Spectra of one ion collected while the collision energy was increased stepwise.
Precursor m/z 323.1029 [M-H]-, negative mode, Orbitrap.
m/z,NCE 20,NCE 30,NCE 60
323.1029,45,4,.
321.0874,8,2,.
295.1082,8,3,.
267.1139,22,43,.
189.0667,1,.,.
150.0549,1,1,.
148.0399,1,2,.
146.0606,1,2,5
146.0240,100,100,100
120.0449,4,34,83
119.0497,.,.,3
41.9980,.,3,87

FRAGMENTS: 267.1139 C16H15N2O2-, 146.0240 C8H4NO2-, 120.0449 C7H6NO-, 41.9980 CNO-
FORMULA: C18H16N2O4
SMILES: OC1c2ccccc2C(=O)N1CCN1C(=O)c2ccccc2C1O
NAME: 2,2'-ethane-1,2-diylbis(3-hydroxy-2,3-dihydro-1H-isoindol-1-one)
